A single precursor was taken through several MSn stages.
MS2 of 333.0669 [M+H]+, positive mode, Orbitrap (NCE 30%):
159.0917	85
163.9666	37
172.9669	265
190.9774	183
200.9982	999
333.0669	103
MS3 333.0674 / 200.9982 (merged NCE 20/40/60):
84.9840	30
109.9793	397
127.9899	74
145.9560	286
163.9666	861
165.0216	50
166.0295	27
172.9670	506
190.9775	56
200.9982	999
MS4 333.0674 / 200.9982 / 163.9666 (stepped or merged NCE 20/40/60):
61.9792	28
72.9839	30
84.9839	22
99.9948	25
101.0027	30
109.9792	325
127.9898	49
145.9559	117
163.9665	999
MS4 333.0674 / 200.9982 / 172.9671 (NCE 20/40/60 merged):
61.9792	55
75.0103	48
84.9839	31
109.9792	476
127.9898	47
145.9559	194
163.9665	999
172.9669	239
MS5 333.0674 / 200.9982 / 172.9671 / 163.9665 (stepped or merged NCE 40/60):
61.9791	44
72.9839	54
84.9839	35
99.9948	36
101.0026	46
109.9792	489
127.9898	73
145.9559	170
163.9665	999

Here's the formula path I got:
C16H15Cl2N4+, minus C8H8N2 gives C8H7Cl2N2+, minus C2H4 gives C6H3Cl2N2+
- Proposed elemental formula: C16H14Cl2N4
- Annotated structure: Cc1nc2ccccc2n1C1CN(c2ncc(Cl)cc2Cl)C1
